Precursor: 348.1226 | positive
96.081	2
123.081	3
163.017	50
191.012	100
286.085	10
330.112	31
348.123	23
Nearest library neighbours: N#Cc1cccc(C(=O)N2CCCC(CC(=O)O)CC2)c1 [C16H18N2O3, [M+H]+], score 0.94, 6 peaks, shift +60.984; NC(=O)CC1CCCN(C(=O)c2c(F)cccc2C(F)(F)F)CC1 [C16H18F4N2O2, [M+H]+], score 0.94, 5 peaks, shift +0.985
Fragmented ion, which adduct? [M+H]+
Determine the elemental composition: C16H17F4NO3
2D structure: O=C(O)CC1CCCN(C(=O)c2cc(F)cc(C(F)(F)F)c2)CC1
Instrument: Bruker timsTOF Pro 2
CE: stepped 20/40/60 eV
CCS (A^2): 174.1
